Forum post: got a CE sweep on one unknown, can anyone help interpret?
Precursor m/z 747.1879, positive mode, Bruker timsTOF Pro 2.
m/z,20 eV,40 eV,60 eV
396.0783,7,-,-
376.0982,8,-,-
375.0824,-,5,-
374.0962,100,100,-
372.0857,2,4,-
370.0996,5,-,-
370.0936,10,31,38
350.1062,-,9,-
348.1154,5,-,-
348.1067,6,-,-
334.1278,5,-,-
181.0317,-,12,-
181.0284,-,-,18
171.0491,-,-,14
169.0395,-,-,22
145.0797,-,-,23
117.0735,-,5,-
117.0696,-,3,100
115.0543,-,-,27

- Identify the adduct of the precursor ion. [2M+H]+
- Annotate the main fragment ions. 181.0317 C9H9O2S+, 117.0696 C9H9+, 115.0543 C9H7+
- What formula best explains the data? C18H16FN3O3S
- Connectivity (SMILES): Cc1ccc(F)cc1-c1nnc(NS(=O)(=O)c2ccc3c(c2)CCC3)o1
